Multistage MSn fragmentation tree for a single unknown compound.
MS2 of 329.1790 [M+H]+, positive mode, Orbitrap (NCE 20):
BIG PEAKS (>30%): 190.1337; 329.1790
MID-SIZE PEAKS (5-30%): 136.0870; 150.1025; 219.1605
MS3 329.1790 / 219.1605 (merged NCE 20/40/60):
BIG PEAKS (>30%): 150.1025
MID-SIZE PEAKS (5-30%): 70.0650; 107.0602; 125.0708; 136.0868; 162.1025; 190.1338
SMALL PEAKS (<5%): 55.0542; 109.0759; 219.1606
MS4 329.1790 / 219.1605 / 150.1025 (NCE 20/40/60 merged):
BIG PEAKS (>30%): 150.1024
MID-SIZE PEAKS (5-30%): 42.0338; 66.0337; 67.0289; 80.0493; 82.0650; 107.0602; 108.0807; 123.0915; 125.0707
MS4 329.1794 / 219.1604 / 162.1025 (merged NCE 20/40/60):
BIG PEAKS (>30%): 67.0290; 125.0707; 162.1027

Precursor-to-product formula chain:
C18H25N4S+, minus C6H6S gives C12H19N4+, minus C4H7N gives C8H12N3+
C18H25N4S+, minus C6H6S gives C12H19N4+, minus C3H7N gives C9H12N3+
What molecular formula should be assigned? C18H24N4S
Which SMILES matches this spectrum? C1Cc2sccc2CN1C1CCN(c2nc(C)cc(C)n2)CC1
